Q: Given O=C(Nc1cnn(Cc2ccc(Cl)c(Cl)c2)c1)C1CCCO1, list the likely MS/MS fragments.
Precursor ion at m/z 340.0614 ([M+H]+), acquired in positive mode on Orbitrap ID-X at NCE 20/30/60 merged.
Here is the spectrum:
strong (>30%): 158.9762 [C7H5Cl2+]
medium (5-30%): 71.0490 [C4H7O+] 242.0246 [C10H10Cl2N3+] 340.0609 [C15H16Cl2N3O2+]
weak (<5%): 122.9994 [C7H4Cl+]
